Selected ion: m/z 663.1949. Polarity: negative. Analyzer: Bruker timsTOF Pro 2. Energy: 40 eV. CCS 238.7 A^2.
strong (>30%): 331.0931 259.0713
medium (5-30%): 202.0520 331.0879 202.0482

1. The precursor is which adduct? [2M-H]-
2. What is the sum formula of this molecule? C16H16N2O6
3. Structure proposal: CN(CCC(=O)O)C(=O)c1ncoc1-c1ccc2c(c1)OCCO2
